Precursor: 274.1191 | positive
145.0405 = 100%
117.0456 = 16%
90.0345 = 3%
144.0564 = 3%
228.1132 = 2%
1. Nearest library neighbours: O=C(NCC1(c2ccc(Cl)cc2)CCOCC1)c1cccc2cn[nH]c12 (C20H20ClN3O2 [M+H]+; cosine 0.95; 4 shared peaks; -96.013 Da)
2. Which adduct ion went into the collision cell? [M+H]+
3. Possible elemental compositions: C6H17ClFN7O2 (+0.7 ppm), C14H15N3O3 (+1.8 ppm), C9H15F4N3O2 (+6.5 ppm), C9H21FNO5P (-8.5 ppm); 25 CHNOPSFCl formulas within 10 ppm
4. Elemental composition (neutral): C14H15N3O3
5. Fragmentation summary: 145.0405 C8H5N2O+, 117.0456 C7H5N2+, 90.0345 C6H4N+
6. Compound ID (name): 1-{imidazo[1,2-a]pyridine-2-amido}cyclopentane-1-carboxylic acid
7. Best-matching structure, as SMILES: O=C(NC1(C(=O)O)CCCC1)c1cn2ccccc2n1
8. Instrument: Bruker timsTOF Pro 2
9. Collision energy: 40 eV
10. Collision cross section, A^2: 165.0
